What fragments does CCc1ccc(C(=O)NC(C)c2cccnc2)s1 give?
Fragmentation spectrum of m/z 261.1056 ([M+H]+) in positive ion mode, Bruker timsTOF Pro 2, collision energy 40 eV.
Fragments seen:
Large (30-100%): [139.022 [C7H7OS+]]
Medium (5-30%): [80.050 [C5H6N+] 106.066 [C7H8N+] 107.061 [C6H7N2+] 123.998 [C6H4OS+]]
Small (0-5%): [77.039 [C6H5+] 111.027 [C6H7S+]]
